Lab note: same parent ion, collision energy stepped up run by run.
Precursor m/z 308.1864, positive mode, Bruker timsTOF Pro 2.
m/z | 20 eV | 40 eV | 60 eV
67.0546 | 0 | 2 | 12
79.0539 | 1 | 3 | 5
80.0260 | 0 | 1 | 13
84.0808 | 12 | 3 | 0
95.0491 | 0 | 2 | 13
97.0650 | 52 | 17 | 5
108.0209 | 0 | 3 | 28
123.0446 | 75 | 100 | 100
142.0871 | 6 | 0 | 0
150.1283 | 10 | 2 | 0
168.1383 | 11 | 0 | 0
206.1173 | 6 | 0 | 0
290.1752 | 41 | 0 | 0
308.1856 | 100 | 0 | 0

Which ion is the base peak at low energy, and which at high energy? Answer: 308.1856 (C17H26NO4+) and 123.0446 (C7H7O2+), respectively.
Question: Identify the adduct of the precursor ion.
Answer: [M+H]+
Question: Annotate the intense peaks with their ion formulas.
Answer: 290.1752 C17H24NO3+; 168.1383 C10H18NO+; 150.1283 C10H16N+; 123.0446 C7H7O2+; 108.0209 C6H4O2+; 97.0650 C6H9O+; 95.0491 C6H7O+; 84.0808 C5H10N+
Question: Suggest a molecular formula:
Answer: C17H25NO4
Question: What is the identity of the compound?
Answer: 4-(2-ethylfuran-3-carbonyl)-2,2-dimethyl-1,8-dioxa-4-azaspiro[5.5]undecane
Question: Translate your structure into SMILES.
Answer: C1N(C(=O)c2ccoc2CC)CC2(CCCOC2)OC1(C)C
